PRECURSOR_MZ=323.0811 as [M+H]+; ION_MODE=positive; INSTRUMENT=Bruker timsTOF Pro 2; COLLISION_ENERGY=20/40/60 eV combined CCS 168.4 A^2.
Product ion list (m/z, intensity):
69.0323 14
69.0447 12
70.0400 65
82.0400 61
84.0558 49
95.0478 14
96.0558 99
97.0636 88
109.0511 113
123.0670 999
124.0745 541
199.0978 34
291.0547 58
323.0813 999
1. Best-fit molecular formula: C13H14N4O4S
2. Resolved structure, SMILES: COC(=O)c1cccc(S(=O)(=O)N2CCCn3ncnc32)c1
